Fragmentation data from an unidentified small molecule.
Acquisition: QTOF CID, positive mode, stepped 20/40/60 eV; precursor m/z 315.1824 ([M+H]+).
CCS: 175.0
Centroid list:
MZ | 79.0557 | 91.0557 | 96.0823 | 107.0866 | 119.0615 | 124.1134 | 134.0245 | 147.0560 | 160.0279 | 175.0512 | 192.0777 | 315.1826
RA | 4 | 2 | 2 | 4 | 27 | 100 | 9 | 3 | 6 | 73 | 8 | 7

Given [M+H]+, one obtains M = 315.1824 - 1.0073 = 314.1751 Da.
Taking C17H22N4O2 from the 27 candidates at 10 ppm (+2.7 ppm error, RDBE 9).
Annotated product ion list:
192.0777 C9H10N3O2+, loss of C8H13N
175.0512 C9H7N2O2+, loss of C8H16N2
160.0279 C8H4N2O2+, loss of C9H19N2
147.0560 C8H7N2O+, loss of C9H16N2O
134.0245 C7H4NO2+, loss of C10H19N3
124.1134 C8H14N+, loss of C9H9N3O2
119.0615 C7H7N2+, loss of C10H16N2O2
107.0866 C8H11+, loss of C9H12N4O2
79.0557 C6H7+, loss of C11H16N4O2
Substructures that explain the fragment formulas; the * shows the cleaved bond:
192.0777 *NC(=O)c1occc1-c1cnn(C)c1
175.0512 *C(=O)c1occc1-c1cnn(C)c1
160.0279 *C(=O)c1occc1-c1cnn(*)c1
147.0560 *c1occc1-c1cnn(C)c1
Solution: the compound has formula C17H22N4O2 and SMILES Cn1cc(-c2ccoc2C(=O)NC2CCC3(CC2)CC3N)cn1.
